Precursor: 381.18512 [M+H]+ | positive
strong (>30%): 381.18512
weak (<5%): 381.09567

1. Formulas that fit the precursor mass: C19H34ClFS2 (+1.0 ppm), C20H24N6S (-1.2 ppm), C17H33O5PS (-2.1 ppm), C17H31ClFN2O2P (-4.5 ppm); 39 CHNOPSFCl formulas within 5 ppm
2. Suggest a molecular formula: C20H24N6S
3. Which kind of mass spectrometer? Orbitrap ID-X
4. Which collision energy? 20% (normalized)
